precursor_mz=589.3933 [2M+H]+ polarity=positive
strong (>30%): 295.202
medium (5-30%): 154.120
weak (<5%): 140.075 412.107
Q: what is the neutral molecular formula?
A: C16H26N2O3
Q: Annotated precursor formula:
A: C32H53N4O6+
Q: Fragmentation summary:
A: 295.202 C16H27N2O3+
Q: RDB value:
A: 5
Q: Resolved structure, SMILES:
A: CC1(C)CCCCN(C(=O)C(=O)N2CC3CCC(C2)O3)C1
Q: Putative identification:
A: 1-(3,3-dimethylazepan-1-yl)-2-{8-oxa-3-azabicyclo[3.2.1]octan-3-yl}ethane-1,2-dione
Q: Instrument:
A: Bruker timsTOF Pro 2
Q: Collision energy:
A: 40 eV
